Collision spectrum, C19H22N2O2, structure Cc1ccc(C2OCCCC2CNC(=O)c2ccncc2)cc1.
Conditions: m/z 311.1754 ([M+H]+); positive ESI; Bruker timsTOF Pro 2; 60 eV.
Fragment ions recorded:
79.043|100
80.050|68
135.056|23
91.055|21
107.037|14
105.071|12
96.045|12
119.050|10
